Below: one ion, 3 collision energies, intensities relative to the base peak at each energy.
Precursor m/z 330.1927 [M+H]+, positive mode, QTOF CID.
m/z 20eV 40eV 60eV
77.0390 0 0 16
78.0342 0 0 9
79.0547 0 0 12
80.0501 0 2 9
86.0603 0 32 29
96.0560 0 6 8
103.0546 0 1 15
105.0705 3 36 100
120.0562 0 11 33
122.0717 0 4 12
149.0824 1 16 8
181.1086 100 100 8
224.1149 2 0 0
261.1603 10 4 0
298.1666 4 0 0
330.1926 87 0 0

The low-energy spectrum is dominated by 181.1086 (C8H13N4O+), the high-energy spectrum by 105.0705 (C8H9+).
FRAGMENTS: 261.1603 C15H21N2O2+, 181.1086 C8H13N4O+, 149.0824 C7H9N4+, 122.0717 C6H8N3+, 120.0562 C6H6N3+, 105.0705 C8H9+, 103.0546 C8H7+, 86.0603 C4H8NO+
FORMULA: C17H23N5O2
SMILES: COC1CC(c2ncn[nH]2)N(CC(=O)NCc2ccccc2C)C1
